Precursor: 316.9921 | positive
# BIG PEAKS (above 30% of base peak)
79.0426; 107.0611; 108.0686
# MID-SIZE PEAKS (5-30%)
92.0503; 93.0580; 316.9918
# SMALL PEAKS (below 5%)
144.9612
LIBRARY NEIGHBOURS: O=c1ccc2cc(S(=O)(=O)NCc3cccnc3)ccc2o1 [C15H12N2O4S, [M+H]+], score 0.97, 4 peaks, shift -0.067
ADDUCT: [M+H]+
FORMULA: C12H10Cl2N2O2S
FRAGMENTS: 108.0686 C6H8N2+, 107.0611 C6H7N2+, 93.0580 C6H7N+, 92.0503 C6H6N+, 79.0426 C5H5N+
GROUPS: sulfonamide, benzene ring, pyridine, aryl chloride
SMILES: O=S(=O)(NCc1cccnc1)c1ccc(Cl)c(Cl)c1
INSTRUMENT: Bruker timsTOF Pro 2
COLLISION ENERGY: 40 eV
CCS: 173.2
